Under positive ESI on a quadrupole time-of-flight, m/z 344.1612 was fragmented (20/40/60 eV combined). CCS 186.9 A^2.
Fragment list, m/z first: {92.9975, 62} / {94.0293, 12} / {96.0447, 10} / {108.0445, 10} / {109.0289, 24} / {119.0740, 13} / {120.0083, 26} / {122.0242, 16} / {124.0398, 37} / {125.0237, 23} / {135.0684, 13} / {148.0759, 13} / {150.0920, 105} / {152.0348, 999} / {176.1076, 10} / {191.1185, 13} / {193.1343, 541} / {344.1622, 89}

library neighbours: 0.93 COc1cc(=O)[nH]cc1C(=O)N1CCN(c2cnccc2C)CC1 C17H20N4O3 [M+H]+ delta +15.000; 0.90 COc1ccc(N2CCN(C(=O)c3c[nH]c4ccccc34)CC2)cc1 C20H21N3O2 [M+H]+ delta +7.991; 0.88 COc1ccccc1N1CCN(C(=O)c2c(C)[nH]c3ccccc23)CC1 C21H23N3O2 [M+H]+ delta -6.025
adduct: [M+H]+
candidate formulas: C18H21N3O4 (+2.1 ppm), C14H28F2NO2PS (-2.1 ppm), C13H27F2N3OS2 (-7.1 ppm); 51 CHNOPSFCl formulas within 10 ppm
formula: C18H21N3O4
fragments: 193.1343 C11H17N2O+; 152.0348 C7H6NO3+; 150.0920 C9H12NO+; 124.0398 C6H6NO2+; 92.9975 C5HO2+
groups: amide, methoxy, aniline nitrogen, benzene ring, pyridine, piperazine
name: 4-methoxy-5-[4-(3-methoxyphenyl)piperazine-1-carbonyl]-1,2-dihydropyridin-2-one
smiles: COc1cccc(N2CCN(C(=O)c3c[nH]c(=O)cc3OC)CC2)c1
